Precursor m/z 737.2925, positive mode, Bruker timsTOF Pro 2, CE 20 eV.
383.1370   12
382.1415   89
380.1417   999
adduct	[2M+Na]+
neutral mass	357.1511
formula	C19H23N3O2S
precursor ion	C38H46N6NaO4S2+
